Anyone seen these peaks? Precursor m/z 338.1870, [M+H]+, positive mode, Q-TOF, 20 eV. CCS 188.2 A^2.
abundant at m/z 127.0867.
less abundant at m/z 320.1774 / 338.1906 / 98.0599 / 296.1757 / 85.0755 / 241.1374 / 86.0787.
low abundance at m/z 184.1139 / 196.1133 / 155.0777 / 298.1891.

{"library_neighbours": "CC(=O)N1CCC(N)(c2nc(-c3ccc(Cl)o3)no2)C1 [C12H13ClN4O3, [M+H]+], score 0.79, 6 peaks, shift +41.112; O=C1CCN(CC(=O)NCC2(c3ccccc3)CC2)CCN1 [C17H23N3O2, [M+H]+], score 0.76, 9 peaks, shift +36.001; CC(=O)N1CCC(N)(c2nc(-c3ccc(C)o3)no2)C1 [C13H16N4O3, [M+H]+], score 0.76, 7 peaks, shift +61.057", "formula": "C20H23N3O2", "fragments": "320.1774 C20H22N3O+; 296.1757 C18H22N3O+; 127.0867 C6H11N2O+; 98.0599 C5H8NO+; 85.0755 C4H9N2+", "neutral_losses": "H2O (water) to 320.1774", "smiles": "O=C(CN1CCNC(=O)CC1)N(Cc1ccccc1)c1ccccc1", "name": "N-benzyl-2-(5-oxo-1,4-diazepan-1-yl)-N-phenylacetamide"}
